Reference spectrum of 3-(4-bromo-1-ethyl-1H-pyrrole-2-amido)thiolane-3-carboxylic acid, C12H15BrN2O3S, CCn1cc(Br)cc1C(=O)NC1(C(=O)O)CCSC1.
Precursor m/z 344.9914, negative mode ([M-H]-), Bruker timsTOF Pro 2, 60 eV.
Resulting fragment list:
**ABUNDANT, 30-100%** 143.946 [C4H3BrN-]
**LESS ABUNDANT, 5-30%** 78.919 [Br-] 226.982 [C8H8BrN2O-]
